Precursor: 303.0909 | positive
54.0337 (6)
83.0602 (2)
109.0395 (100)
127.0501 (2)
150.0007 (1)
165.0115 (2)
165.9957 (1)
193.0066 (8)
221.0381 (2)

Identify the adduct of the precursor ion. [M+H]+. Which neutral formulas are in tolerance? C14H14N4O2S (-0.4 ppm), C13H16ClFN2O3 (+0.9 ppm), C12H16FN2O4P (+1.5 ppm), C8H20Cl2N6S (-3.6 ppm), C16H15ClN2O2 (+4.7 ppm); 26 CHNOPSFCl formulas within 5 ppm. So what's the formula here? C14H14N4O2S. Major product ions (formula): 193.0066 C8H5N2O2S+, 109.0395 C5H5N2O+. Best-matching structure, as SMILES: CCOc1ccc2nc(NC(=O)c3ccnn3C)sc2c1. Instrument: Orbitrap ID-X. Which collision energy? 60% (normalized).
